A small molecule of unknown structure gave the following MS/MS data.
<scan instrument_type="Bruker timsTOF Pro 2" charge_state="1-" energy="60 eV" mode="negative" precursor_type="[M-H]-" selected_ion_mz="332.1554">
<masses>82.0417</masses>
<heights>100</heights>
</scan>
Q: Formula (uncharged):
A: C16H23N5OS
Q: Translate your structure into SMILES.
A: Cc1cnc(CCNC(=O)Nc2ccnn2C2CCCCC2)s1
